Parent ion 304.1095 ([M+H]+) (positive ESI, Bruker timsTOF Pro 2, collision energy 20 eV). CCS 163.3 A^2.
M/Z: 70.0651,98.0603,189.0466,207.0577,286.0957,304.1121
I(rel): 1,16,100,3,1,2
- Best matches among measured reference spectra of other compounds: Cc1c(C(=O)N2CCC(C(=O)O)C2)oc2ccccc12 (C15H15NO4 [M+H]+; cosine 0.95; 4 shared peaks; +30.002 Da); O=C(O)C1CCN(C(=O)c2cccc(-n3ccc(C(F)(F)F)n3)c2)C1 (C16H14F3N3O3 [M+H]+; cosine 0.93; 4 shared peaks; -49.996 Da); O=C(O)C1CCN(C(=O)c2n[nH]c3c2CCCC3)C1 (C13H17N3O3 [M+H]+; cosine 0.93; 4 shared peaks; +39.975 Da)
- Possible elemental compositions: C15H14FN3O3 (+1.0 ppm), C11H23Cl2NO4 (+6.0 ppm), C10H23ClNO5P (+6.6 ppm), C11H10FN9O (+9.9 ppm); 47 CHNOPSFCl formulas within 10 ppm
- Formula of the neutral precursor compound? C15H14FN3O3
- Best-matching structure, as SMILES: O=C1CCC(COC(=O)c2c[nH]nc2-c2ccc(F)cc2)N1
